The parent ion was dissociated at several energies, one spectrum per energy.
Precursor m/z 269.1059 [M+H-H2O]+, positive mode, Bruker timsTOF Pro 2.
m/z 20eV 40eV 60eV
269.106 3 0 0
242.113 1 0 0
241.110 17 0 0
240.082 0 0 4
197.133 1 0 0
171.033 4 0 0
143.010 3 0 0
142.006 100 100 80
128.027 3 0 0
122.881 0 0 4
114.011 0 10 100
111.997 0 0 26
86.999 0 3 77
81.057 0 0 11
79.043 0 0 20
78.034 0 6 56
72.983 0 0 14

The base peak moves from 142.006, C6H5ClNO+, at the lowest energy to 114.011, C5H5ClN+, at the highest.
1. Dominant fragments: 241.110 C12H18ClN2O+, 142.006 C6H5ClNO+, 114.011 C5H5ClN+, 111.997 C5H3ClN+, 81.057 C5H7N+, 79.043 C5H5N+, 78.034 C5H4N+
2. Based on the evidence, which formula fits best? C13H19ClN2O3
3. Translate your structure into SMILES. CCC(CC)(CNC(=O)c1cc(Cl)cn1C)C(=O)O
4. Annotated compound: 2-{[(4-chloro-1-methyl-1H-pyrrol-2-yl)formamido]methyl}-2-ethylbutanoic acid
